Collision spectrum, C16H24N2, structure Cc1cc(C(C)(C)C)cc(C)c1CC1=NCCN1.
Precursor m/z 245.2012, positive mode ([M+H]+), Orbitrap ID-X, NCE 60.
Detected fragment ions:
44.049:64 55.054:14 57.070:55 84.068:19 105.070:26 119.085:64 121.101:11 131.085:10 133.101:63 145.101:48 146.109:9 147.117:24 160.125:49 161.132:46 175.148:39 189.138:59 215.154:17 229.170:100 230.178:12 245.201:20
